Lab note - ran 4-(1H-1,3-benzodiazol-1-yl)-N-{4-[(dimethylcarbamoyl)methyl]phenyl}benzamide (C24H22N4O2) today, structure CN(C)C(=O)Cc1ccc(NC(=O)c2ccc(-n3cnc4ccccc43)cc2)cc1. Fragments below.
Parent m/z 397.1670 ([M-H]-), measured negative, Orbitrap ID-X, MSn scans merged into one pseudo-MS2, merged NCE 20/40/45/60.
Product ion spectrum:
	mass 397.167 ab 56
	mass 325.122 ab 5
	mass 203.083 ab 8
	mass 193.077 ab 100
	mass 191.062 ab 23
	mass 166.066 ab 4
	mass 158.025 ab 2
	mass 146.061 ab 3
	mass 117.046 ab 66
	mass 41.014 ab 7
